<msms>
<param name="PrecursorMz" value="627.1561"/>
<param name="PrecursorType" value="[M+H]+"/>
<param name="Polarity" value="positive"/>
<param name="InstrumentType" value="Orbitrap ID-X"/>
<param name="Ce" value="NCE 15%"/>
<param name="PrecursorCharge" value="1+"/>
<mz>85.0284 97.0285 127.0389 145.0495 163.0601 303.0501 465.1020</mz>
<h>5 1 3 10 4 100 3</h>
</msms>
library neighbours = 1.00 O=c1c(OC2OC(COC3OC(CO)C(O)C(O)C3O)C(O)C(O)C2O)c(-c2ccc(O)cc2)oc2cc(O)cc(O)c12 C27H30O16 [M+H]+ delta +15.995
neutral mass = 626.1483
formula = C27H30O17
smiles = O=c1c(OC2OC(COC3OC(CO)C(O)C(O)C3O)C(O)C(O)C2O)c(-c2ccc(O)c(O)c2)oc2cc(O)cc(O)c12
name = Quercetin 3-gentiobioside
